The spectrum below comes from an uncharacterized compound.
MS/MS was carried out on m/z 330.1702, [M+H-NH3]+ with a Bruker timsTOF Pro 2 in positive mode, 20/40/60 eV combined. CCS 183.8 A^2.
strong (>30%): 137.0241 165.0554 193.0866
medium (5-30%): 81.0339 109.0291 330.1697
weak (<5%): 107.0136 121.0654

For [M+H-NH3]+ the neutral molecule weighs 330.1702 + 16.0193 = 346.1895.
Considering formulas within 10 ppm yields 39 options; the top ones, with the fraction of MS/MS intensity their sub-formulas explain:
C19H26N2O4 +0.6 ppm, 100%
C12H26N8O2S -1.4 ppm, 100%
C15H22N8O2 +8.4 ppm, 100%
The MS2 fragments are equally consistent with C19H26N2O4 and with C15H22N8O2; C19H26N2O4 is the formula (+0.6 ppm, RDBE 8).
Annotated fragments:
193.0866 C11H13O3+, loss of C8H11NO
165.0554 C9H9O3+, loss of C10H15NO
81.0339 C5H5O+, loss of C14H19NO3
Give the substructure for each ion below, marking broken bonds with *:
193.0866 *C(=O)c1ccc(OCC)c(OCC)c1
Our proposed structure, CCOc1ccc(C(=O)NC2C3CCC(C3)C2C(N)=O)cc1OCC, matches the formula C19H26N2O4.
